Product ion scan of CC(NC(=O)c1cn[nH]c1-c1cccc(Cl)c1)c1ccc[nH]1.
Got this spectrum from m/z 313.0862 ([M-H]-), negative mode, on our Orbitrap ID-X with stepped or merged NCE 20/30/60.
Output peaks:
313.0855(22) C16H14ClN4O-;
220.0275(100) C10H7ClN3O-;
177.0222(19) C9H6ClN2-;
41.9982(32) CNO-
